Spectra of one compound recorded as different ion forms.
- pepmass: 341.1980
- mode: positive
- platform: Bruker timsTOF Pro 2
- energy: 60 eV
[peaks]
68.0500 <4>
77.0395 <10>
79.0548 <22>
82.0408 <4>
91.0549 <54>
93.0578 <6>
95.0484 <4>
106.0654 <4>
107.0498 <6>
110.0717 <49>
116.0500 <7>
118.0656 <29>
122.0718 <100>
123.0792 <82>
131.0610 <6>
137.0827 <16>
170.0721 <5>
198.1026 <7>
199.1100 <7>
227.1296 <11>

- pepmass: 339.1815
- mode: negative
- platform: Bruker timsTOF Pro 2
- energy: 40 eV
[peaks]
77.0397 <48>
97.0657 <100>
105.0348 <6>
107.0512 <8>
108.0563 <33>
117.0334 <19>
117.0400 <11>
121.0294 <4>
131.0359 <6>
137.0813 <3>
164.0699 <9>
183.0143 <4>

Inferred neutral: 340.1907 from 341.1980 as [M+H]+, 340.1888 from 339.1815 as [M-H]-
Q: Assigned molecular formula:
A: C19H24N4O2
Q: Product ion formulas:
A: from the [M+H]+ precursor, 122.0718 C6H8N3+, 118.0656 C8H8N+, 110.0717 C5H8N3+, 91.0549 C7H7+, 79.0548 C6H7+
Q: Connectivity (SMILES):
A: O=C(NCc1nnc2n1CCC2)C(OC1CCCC1)c1ccccc1
